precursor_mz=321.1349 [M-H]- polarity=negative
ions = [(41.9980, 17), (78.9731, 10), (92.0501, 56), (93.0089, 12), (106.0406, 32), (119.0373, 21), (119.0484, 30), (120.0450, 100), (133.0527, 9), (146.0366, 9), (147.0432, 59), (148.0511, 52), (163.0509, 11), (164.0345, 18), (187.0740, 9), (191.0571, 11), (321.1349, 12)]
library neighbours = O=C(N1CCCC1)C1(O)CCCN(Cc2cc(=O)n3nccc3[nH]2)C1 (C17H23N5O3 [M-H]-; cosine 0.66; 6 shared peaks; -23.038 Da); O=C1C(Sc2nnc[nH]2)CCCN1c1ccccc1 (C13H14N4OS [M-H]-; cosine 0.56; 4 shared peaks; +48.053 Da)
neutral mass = 322.1430
formula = C18H18N4O2
precursor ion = C18H17N4O2-
diagnostic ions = 41.9980 = cyanate
smiles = Cc1cc2[nH]c(=O)c(C(=O)N3CCC(c4ccccc4)C3)cn2n1
instrument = Orbitrap ID-X
collision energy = NCE 60
